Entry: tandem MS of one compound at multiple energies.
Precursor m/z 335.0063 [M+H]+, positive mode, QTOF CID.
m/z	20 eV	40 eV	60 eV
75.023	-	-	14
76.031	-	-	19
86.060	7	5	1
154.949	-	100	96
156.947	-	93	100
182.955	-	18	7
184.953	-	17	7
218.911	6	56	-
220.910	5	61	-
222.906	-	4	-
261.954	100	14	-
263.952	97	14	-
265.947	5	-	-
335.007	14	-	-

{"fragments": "261.954 C8H9BrNO2S+; 218.911 C6H4BrO2S+; 154.949 C6H4Br+; 76.031 C6H4+; 75.023 C6H3+", "formula": "C11H15BrN2O3S", "smiles": "CNC(=O)CCN(C)S(=O)(=O)c1ccccc1Br"}
